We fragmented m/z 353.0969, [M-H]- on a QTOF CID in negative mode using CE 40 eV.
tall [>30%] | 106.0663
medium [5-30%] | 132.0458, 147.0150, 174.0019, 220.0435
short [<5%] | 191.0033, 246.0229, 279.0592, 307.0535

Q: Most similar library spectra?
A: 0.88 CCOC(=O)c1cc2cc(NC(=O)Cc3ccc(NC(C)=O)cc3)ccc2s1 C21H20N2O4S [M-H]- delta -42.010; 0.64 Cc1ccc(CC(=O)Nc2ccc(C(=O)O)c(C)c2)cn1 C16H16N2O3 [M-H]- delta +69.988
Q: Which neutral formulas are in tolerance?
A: C13H23ClF4O2S (-0.5 ppm), C19H18N2O3S (+1.0 ppm), C11H19F5N2O3S (+1.5 ppm), C11H22F3O7P (-3.8 ppm), C11H16F6N2O4 (+7.8 ppm); 108 CHNOPSFCl formulas within 10 ppm
Q: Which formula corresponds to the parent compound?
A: C19H18N2O3S
Q: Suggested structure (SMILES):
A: CCOC(=O)c1cc2cc(NC(=O)Cc3ccc(C)nc3)ccc2s1
